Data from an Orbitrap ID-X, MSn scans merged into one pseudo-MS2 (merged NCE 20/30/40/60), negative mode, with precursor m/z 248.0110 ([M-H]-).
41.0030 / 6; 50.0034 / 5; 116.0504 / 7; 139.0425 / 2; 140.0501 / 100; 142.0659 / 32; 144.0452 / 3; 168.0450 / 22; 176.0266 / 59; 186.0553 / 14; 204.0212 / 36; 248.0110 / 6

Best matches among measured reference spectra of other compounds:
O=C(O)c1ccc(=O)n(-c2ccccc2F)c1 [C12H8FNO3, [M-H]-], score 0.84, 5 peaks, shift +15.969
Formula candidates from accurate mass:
C6H8F4NO3P (+1.9 ppm), C11H8NO4P (-3.3 ppm), C12H8ClNO3 (-4.0 ppm), C5H7F4N3O2S (-5.0 ppm); 13 CHNOPSFCl formulas within 5 ppm
What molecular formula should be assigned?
C12H8ClNO3
Major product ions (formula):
204.0212 C11H7ClNO-; 176.0266 C10H7ClN-; 168.0450 C11H6NO-; 140.0501 C10H6N-
Neutral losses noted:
CO2 (carbon dioxide) to 204.0212
Functional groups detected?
carboxylic acid, benzene ring, pyridine, aryl chloride
Structure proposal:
O=C(O)c1ccc(=O)n(-c2cccc(Cl)c2)c1
